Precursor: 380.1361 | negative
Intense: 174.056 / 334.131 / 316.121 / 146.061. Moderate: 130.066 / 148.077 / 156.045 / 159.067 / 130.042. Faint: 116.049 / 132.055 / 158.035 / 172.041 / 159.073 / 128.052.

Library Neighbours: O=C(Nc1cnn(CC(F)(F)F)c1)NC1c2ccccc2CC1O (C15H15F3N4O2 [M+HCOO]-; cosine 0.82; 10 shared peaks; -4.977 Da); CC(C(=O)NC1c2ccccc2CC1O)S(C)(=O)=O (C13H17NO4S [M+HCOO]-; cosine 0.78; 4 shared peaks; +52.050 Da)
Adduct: [M+HCOO]-
Formula: C18H17N5O2
Smiles: O=C(Nc1cnn(-c2ccccn2)c1)NC1c2ccccc2CC1O
Instrument: Bruker timsTOF Pro 2
Collision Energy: stepped 20/40/60 eV
Ccs: 195.5
